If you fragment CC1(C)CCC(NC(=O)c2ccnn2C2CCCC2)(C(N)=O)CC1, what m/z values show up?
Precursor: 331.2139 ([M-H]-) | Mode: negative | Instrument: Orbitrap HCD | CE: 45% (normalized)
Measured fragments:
- major, > 30 %: 41.9981 / 67.0296 / 195.1132
- moderate, 5–30 %: 245.1400 / 331.2133
- minor, ≤ 5 %: 108.0813 / 313.2028
